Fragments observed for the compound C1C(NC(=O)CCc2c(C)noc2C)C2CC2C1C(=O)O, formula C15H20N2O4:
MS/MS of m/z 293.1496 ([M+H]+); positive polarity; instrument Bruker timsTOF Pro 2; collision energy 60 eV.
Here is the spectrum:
mass=77.039; int=100 | mass=79.054; int=88 | mass=68.050; int=18 | mass=81.070; int=18 | mass=110.061; int=15 | mass=82.065; int=10 | mass=96.081; int=5 | mass=92.049; int=4 | mass=97.065; int=4 | mass=83.049; int=3 | mass=80.050; int=3 | mass=67.042; int=3 | mass=67.054; int=3 | mass=122.071; int=2
CCS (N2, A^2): 168.4
